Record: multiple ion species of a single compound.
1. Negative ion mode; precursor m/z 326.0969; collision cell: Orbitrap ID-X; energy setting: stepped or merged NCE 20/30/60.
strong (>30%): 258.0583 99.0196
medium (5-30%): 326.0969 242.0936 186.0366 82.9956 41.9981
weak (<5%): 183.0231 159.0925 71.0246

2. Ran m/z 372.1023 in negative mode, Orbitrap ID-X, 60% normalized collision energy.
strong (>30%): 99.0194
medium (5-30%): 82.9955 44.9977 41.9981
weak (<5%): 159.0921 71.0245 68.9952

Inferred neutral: 327.1042 from 326.0969 as [M-H]-, 327.1041 from 372.1023 as [M+HCOO]-
Formula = C17H17N3O2S
Fragments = from the [M+HCOO]- precursor, 99.0194 C3H3N2O2-, 82.9955 C4H3S-, 41.9981 CNO-
Smiles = O=C(CNC(=O)c1cccs1)NCCc1c[nH]c2ccccc12
Name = N-[2-(1H-indol-3-yl)ethyl]-2-[(thiophen-2-yl)formamido]acetamide
